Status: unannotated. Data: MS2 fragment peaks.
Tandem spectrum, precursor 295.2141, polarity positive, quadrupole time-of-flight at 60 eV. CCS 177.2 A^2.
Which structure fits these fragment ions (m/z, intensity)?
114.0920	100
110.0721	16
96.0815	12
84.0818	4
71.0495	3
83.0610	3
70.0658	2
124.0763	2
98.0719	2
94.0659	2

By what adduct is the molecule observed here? [M+H]+
Mass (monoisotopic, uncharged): 294.2056
Give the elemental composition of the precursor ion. C15H27N4O2+
Annotate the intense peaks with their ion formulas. 114.0920 C6H12NO+; 110.0721 C5H8N3+; 96.0815 C6H10N+
Fragment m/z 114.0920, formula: C6H12NO+
The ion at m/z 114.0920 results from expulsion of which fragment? C9H15N3O
Diagnostic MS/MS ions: 84.0818 = tetrahydropyridinium (piperidine type)
What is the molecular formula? C15H26N4O2
What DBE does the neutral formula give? 5
Functional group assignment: amide; alcohol; tertiary amine; piperidine; pyrazole
Which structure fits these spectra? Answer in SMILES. Cc1cc(NC(=O)CN2CCC(O)CC2)n(C(C)(C)C)n1
